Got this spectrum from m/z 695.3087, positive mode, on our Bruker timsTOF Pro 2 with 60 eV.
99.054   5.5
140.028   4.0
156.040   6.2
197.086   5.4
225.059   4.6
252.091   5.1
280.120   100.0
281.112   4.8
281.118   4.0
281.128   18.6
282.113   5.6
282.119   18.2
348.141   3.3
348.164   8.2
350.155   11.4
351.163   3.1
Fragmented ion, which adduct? [2M+H]+. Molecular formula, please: C17H22ClN5O. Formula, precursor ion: C34H45Cl2N10O2+. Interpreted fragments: 280.120 C15H14N5O+, 252.091 C12H15ClN3O+, 99.054 C4H7N2O+. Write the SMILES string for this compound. O=C(NCCCn1ccnc1)NC1CCN(c2cccc(Cl)c2)C1.
